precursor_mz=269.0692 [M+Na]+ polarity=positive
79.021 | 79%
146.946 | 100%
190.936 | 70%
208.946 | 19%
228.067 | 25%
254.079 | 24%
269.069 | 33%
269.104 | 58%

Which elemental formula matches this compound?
C13H11FN2O2
Main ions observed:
228.067 C11H10FN2NaO+
Which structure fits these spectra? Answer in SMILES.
O=C(O)c1nn(-c2cccc(F)c2)c2c1CCC2
MS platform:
Orbitrap ID-X
Energy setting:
merged NCE 20/30/60
